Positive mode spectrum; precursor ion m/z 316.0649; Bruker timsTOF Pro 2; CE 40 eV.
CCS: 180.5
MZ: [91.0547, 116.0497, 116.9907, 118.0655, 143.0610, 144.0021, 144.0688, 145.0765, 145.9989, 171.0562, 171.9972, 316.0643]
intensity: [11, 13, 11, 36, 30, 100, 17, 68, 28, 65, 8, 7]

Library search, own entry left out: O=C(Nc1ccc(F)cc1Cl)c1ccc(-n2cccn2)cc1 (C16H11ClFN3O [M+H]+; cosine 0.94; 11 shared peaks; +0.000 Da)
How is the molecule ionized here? [M+H]+
Neutral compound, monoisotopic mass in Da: 315.0575
Molecular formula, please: C16H11ClFN3O
Substructures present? amide; benzene ring; pyrazole; aryl fluoride; aryl chloride
SMILES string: C(=O)(Nc1ccc(Cl)cc1F)c1ccc(-n2cccn2)cc1
Annotated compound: N-(4-chloro-2-fluorophenyl)-4-(1H-pyrazol-1-yl)benzamide
